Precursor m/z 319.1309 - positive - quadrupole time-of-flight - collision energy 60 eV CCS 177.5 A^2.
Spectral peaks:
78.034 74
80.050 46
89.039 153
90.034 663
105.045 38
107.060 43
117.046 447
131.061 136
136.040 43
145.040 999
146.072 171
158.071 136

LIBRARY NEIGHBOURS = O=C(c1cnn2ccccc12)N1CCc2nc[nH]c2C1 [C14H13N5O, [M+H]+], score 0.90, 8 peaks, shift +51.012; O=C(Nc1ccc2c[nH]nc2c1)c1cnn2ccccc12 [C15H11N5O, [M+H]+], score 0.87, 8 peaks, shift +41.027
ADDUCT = [M+H]+
CANDIDATE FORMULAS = C15H23ClO5 (+0.7 ppm), C16H18F4O2 (-2.1 ppm), C17H14N6O (+2.2 ppm), C11H21F3N2O3S (+3.5 ppm), C13H19F5O3 (-5.7 ppm); 56 CHNOPSFCl formulas within 10 ppm
FORMULA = C17H14N6O
GROUPS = amide; benzene ring; pyridine; pyrazole
SMILES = O=C(NCc1ccnc(-n2cccn2)c1)c1n[nH]c2ccccc12
